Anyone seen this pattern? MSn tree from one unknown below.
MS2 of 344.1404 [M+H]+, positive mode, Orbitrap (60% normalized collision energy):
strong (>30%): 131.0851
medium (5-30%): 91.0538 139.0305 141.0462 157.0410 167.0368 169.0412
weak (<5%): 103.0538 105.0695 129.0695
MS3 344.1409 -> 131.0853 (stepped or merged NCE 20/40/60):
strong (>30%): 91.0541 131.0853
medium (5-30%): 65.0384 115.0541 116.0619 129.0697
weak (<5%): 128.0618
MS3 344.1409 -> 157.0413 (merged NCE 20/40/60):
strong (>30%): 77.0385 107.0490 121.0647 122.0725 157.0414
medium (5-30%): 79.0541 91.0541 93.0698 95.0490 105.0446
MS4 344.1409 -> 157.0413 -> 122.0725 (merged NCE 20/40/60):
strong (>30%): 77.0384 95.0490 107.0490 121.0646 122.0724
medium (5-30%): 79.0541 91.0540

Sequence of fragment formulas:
C20H23ClNO2+ -(C10H12ClNO2)-> C10H11+
C20H23ClNO2+ -(C12H13NO)-> C8H10ClO+ -(Cl)-> C8H10O+
Formula	C20H22ClNO2
Smiles	Cc1cc(OCC(=O)NC2CCCc3ccccc32)cc(C)c1Cl
